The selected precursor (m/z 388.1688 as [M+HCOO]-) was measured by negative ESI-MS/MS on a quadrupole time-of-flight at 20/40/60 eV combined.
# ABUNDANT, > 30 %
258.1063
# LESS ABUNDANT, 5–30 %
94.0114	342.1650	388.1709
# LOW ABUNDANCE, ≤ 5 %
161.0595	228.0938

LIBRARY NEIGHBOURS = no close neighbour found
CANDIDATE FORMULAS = C16H23F2N3O3 (-0.4 ppm), C14H28F2NO4P (-5.3 ppm), C14H22F5N3O (+6.7 ppm), C14H31ClNO4P (+7.8 ppm), C12H27FN3O5P (+9.8 ppm); 43 CHNOPSFCl formulas within 10 ppm
FORMULA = C16H23F2N3O3
SMILES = O=C(N1CC(CO)C(c2cnn(C)c2)C1)C(F)(F)C1(O)CCCC1
